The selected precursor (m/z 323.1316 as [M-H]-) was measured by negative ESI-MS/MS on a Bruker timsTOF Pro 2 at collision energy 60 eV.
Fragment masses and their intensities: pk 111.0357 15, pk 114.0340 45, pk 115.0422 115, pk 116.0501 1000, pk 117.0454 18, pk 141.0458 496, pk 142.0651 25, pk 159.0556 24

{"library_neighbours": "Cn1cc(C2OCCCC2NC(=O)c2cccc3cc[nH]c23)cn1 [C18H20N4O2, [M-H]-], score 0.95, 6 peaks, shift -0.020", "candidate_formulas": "C18H17FN4O (+0.7 ppm), C11H25N4O3PS (+1.2 ppm), C10H21F5N4S (-5.7 ppm), C18H22F2OS (+9.1 ppm); 45 CHNOPSFCl formulas within 10 ppm", "formula": "C18H17FN4O", "smiles": "n1cccc(F)c1N1CCC(NC(=O)c2ccc3[nH]ccc3c2)C1"}
